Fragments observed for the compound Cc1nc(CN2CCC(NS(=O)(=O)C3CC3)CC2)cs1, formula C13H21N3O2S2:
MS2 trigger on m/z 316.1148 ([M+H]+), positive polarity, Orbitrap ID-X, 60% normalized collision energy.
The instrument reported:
112.0219,1.00 C5H6NS+
70.9951,0.59
130.0325,0.06 C5H8NOS+
44.9795,0.06 CHS+
82.0652,0.04 C5H8N+
